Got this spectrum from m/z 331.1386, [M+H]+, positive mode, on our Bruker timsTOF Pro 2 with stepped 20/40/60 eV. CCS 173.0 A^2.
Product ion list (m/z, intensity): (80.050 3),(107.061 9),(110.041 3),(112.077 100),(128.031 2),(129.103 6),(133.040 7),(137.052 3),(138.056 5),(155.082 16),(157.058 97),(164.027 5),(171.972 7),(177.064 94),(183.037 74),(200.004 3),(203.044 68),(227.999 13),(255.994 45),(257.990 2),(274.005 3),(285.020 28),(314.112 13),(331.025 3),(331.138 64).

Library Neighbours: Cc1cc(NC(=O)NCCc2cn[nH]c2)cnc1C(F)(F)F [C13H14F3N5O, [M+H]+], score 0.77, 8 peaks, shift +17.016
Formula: C14H17F3N4O2
Fragments: 314.112 C14H15F3N3O2+; 203.044 C8H6F3N2O+; 177.064 C7H8F3N2+; 155.082 C7H11N2O2+; 112.077 C6H10NO+
Neutral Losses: H3N (ammonia) to 314.112
Rdbe: 7
Smiles: Cc1cc(NC(=O)NC2CC(CC(N)=O)C2)cnc1C(F)(F)F
Name: 2-[3-({[5-methyl-6-(trifluoromethyl)pyridin-3-yl]carbamoyl}amino)cyclobutyl]acetamide
